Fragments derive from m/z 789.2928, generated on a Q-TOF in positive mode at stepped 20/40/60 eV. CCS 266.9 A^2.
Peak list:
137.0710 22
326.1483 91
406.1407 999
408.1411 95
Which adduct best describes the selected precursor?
[2M+Na]+
What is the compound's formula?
C17H25N3O5S
Annotated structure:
C1CCC(C(=O)NC(C)C(=O)Nc2ccc(NS(C)(=O)=O)c(OC)c2)C1
